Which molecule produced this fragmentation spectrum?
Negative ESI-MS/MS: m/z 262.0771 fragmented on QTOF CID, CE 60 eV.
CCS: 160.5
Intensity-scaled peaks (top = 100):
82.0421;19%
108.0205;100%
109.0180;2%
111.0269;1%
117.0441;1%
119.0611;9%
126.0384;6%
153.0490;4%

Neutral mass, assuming [M-H]-: 262.0771 + 1.0073 = 263.0844 Da.
Accurate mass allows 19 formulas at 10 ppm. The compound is C11H13N5OS (+1.1 ppm, 8 rings plus double bonds).
Interpreting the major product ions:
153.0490 C7H9N2S-, loss of C4H3N3O
126.0384 C6H8NS-, loss of C5H4N4O
108.0205 C4H2N3O-, loss of C7H10N2S
82.0421 C3H4N3-, loss of C8H8N2OS
The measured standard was 3-(1H-pyrazol-5-yl)-1-(4,5,6,7-tetrahydro-1,3-benzothiazol-2-yl)urea (C11H13N5OS), SMILES O=C(Nc1ccn[nH]1)Nc1nc2c(s1)CCCC2.
